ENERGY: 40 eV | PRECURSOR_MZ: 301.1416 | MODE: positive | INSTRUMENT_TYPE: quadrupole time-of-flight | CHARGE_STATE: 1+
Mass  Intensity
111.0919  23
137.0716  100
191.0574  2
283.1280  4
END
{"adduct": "[M+H]+", "formula": "C14H16N6O2", "smiles": "Cc1ccc(-c2nnc(NC(=O)c3c(C)nn(C)c3C)[nH]2)o1"}
